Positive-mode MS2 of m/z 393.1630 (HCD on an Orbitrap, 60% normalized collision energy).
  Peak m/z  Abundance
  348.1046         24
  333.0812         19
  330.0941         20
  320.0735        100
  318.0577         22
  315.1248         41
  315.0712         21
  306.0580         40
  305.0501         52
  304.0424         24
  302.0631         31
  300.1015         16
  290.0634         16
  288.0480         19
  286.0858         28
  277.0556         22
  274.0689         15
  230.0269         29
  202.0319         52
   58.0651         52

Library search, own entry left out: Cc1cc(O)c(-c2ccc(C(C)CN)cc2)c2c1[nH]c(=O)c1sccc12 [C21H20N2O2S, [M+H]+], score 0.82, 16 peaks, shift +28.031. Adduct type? [M+H]+. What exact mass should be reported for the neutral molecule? 392.1558. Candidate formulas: C23H24N2O2S (-0.3 ppm), C21H26FO4P (+1.1 ppm), C11H27F2N6O3PS (-3.5 ppm), C22H29ClO2S (-5.0 ppm); 63 CHNOPSFCl formulas within 5 ppm. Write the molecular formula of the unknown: C23H24N2O2S. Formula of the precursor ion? C23H25N2O2S+. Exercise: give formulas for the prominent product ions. 320.0735 C19H14NO2S+; 306.0580 C18H12NO2S+; 305.0501 C18H11NO2S+; 304.0424 C18H10NO2S+; 302.0631 C19H12NOS+; 230.0269 C12H8NO2S+; 202.0319 C11H8NOS+; 58.0651 C3H8N+. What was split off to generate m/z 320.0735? C4H11N. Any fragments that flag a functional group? 58.0651 = dimethyliminium. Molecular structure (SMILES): Cc1cc(O)c(-c2ccc(C(C)CN(C)C)cc2)c2c1[nH]c(=O)c1sccc12.
